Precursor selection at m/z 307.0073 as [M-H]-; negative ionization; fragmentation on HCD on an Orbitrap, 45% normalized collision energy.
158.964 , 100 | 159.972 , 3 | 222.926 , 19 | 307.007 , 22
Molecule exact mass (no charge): 308.0153. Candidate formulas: C7H12ClF2N2O5P (+1.7 ppm), C11H14Cl2N2O2S (-2.4 ppm), C12H15Cl2O3P (+3.2 ppm), C6H11ClF2N4O4S (-3.8 ppm), C11H11Cl2F5 (-4.0 ppm); 42 CHNOPSFCl formulas within 5 ppm. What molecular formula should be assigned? C11H14Cl2N2O2S. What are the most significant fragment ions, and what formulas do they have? 222.926 C6H3Cl2NO2S-; 159.972 C6H4Cl2N-; 158.964 C6H3Cl2N-. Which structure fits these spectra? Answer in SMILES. O=S(=O)(Nc1ccc(Cl)c(Cl)c1)N1CCCCC1.
